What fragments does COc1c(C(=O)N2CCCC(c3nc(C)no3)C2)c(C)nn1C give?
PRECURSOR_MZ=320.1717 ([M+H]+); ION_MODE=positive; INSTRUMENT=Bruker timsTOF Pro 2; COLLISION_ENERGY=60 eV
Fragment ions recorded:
small peaks: 70.0052	69.0451 [C3H5N2+]	67.0177 [C4H3O+] | mid-size peaks: 153.0662 [C7H9N2O2+]	137.0350 [C6H5N2O2+]	82.0525 [C4H6N2+]	70.0526 [C3H6N2+] | big peaks: 138.0428
Ion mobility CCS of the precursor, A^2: 169.6
